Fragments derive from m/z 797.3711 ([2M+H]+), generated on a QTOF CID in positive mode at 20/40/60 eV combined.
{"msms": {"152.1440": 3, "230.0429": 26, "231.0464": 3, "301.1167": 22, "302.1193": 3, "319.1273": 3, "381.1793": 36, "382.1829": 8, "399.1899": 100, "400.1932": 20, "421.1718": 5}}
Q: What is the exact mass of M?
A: 398.1817
Q: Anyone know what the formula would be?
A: C20H25F3N2O3
Q: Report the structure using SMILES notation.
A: CC(=O)Nc1cc(C(=O)N2CC(C)(C)OC3(CCCC3)C2)cc(C(F)(F)F)c1
